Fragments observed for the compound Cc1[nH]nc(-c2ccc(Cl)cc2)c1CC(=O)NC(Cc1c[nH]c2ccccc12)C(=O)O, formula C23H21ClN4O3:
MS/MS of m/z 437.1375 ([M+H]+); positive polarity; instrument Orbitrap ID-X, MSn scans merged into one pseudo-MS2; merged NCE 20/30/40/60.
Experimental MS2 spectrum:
**above 30% of base peak** 118.0650 [C8H8N+],146.0599,159.0916 [C10H11N2+],188.0706 [C11H10NO2+],205.0527 [C11H10ClN2+]
**5-30%** 91.0541,115.0542 [C9H7+],117.0572 [C8H7N+],130.0650 [C9H8N+],132.0807 [C9H10N+],164.0260,169.0760 [C11H9N2+]
